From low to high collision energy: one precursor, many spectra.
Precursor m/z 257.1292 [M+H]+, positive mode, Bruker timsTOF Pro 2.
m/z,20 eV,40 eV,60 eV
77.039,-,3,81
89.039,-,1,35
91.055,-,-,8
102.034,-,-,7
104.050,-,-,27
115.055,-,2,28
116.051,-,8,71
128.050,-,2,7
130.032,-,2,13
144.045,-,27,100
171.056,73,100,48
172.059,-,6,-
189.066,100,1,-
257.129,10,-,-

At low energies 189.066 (C10H9N2O2+) dominates the spectrum; 144.045 (C9H6NO+) does so at high energies.
Formula: C15H16N2O2
Smiles: O=C(O)c1cnn(C2CCCC2)c1-c1ccccc1
